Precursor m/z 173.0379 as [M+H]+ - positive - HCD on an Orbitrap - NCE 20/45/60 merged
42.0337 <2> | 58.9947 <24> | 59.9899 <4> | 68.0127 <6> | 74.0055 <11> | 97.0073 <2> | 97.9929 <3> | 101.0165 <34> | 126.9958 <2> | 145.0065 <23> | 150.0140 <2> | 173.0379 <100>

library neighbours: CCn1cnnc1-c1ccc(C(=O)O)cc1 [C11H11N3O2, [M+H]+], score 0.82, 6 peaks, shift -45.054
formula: C6H8N2O2S
neutral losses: C2H4 (ethylene) to 145.0065
rdbe: 4
smiles: CCNc1ncc(C(=O)O)s1
